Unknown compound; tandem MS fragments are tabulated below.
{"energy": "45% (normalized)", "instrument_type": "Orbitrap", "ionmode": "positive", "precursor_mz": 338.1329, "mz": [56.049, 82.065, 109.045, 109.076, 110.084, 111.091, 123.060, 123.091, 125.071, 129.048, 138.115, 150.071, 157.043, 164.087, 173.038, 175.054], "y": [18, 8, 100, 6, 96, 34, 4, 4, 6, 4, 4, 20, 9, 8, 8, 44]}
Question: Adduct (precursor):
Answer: [M+H]+
Question: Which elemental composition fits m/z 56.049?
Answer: C3H6N+
Question: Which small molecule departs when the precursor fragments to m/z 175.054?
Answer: C10H10FN
Question: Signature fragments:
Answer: 109.045 = fluorobenzyl
Question: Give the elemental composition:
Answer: C16H20FN3O2S
Question: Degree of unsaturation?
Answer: 8
Question: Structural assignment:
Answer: Cc1nn(C)c(C)c1S(=O)(=O)N(Cc1ccccc1F)C1CC1
